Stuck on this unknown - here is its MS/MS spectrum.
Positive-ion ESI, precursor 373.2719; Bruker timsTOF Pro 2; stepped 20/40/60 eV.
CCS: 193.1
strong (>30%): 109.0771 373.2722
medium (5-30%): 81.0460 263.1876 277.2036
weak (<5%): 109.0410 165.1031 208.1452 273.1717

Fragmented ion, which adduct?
[M+H]+
Best-fit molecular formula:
C20H32N6O
Tentative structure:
CCC(C)n1nc(C(=O)N2CCCN(Cc3cnn(CC)c3)CC2)cc1C
